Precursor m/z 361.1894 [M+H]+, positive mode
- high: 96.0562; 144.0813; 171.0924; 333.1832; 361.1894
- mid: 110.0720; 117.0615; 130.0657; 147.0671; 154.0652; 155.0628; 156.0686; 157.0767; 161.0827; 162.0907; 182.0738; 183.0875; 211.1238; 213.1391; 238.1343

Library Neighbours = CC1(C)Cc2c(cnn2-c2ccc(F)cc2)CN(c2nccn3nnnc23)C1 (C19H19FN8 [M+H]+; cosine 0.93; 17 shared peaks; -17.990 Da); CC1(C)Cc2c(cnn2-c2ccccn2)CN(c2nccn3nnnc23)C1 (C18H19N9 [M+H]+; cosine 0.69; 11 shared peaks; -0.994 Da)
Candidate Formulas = C16H29FN4S2 (+1.0 ppm), C19H20N8 (+2.9 ppm), C18H30ClFN2S (+5.3 ppm), C18H27F3N2S (-7.2 ppm), C22H29ClO2 (-9.7 ppm); 57 CHNOPSFCl formulas within 10 ppm
Formula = C19H20N8
Precursor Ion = C19H21N8+
Smiles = c12nnnn1ccnc2N1Cc2cnn(-c3ccccc3)c2CC(C)(C)C1
Instrument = Bruker timsTOF Pro 2
Collision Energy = 20/40/60 eV combined
Ccs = 185.6
